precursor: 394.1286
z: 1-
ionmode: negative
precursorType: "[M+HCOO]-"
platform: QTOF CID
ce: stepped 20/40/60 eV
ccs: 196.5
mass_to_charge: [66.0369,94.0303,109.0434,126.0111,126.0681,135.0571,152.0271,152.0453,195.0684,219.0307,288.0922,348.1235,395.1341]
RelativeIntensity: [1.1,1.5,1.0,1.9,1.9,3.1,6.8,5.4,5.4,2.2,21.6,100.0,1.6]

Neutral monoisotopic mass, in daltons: 349.1306
Annotate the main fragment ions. 348.1235 C16H19ClN5O2-, 152.0453 C6H6N3O2-, 152.0271 C8H7ClN-
Any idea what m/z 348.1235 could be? C16H19ClN5O2-
So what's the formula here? C16H20ClN5O2
Number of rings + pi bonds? 9
Structure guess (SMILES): COCc1cn(CC(=O)N2CCN(c3cccc(Cl)c3)CC2)nn1
